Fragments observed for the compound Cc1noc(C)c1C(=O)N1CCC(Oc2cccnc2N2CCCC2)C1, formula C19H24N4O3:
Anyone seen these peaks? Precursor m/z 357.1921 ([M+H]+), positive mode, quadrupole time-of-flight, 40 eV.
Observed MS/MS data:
{82.0290  13 C4H4NO+; 111.0558  3 C5H7N2O+; 123.0559  24 C6H7N2O+; 124.0396  25 C6H6NO2+; 163.0871  15 C9H11N2O+; 165.1028  100 C9H13N2O+; 193.0980  9 C10H13N2O2+; 357.1920  4 C19H25N4O3+}
CCS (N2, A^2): 182.9
